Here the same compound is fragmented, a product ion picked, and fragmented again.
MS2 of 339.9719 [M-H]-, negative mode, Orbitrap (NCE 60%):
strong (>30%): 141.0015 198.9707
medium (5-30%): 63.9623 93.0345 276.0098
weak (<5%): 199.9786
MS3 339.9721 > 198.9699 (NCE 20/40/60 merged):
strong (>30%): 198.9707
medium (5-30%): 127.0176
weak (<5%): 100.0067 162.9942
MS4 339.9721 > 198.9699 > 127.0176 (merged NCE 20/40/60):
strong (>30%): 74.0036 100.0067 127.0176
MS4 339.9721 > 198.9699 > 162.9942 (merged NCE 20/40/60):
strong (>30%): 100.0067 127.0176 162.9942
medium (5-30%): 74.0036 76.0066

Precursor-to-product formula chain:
C13H8Cl2N3O2S- -(C6H5O2S)-> C7H3Cl2N3- -(Cl2H2)-> C7HN3-
C13H8Cl2N3O2S- -(C6H5O2S)-> C7H3Cl2N3- -(ClH)-> C7H2ClN3-
FORMULA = C13H9Cl2N3O2S
SMILES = O=S(=O)(Nc1nc2cc(Cl)c(Cl)cc2[nH]1)c1ccccc1
